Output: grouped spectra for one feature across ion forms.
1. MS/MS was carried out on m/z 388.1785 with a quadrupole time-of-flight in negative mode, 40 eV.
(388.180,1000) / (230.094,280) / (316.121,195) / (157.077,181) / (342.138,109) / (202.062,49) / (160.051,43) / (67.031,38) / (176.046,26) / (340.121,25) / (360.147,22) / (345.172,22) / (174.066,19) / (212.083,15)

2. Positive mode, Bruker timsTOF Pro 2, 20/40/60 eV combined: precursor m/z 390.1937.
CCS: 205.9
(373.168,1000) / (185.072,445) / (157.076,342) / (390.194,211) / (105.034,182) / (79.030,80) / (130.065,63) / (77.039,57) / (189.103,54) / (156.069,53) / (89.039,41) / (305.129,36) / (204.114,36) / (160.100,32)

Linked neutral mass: 389.1858 from 388.1785 as [M-H]-, 389.1864 from 390.1937 as [M+H]+
{"formula": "C22H23N5O2", "fragments": "from the [M-H]- precursor, 342.138 C20H16N5O-; 316.121 C18H14N5O-; 230.094 C12H12N3O2-; 202.062 C10H8N3O2-; 157.077 C10H9N2-", "smiles": "NC(=O)c1ccc(N2CCCC2)c(NC(=O)c2ccc(Cn3cccn3)cc2)c1"}
